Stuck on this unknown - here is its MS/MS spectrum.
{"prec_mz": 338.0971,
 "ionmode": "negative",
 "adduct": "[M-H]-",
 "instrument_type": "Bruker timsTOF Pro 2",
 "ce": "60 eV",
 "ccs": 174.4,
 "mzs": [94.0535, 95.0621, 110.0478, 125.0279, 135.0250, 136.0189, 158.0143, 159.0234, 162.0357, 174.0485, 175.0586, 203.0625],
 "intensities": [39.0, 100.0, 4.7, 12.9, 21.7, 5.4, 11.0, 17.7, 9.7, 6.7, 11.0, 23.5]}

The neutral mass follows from [M-H]- as 338.0971 + 1.0073 = 339.1044 Da.
formula_candidates=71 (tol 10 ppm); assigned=C15H18FN3O3S; error=-2.7 ppm; rdbe=8
Diagnostic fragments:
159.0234 C5H7N2O2S-, loss of C10H10FNO
135.0250 C8H4FO-, loss of C7H13N3O2S
94.0535 C5H6N2-, loss of C10H11FNO3S
Observed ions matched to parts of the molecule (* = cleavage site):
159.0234 *S(=O)(=O)c1c(C)n[nH]c1C
94.0535 *c1c(C)n[nH]c1C
The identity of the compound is Cc1n[nH]c(C)c1S(=O)(=O)Nc1cc(F)ccc1OCC1CC1, formula C15H18FN3O3S.
Isomers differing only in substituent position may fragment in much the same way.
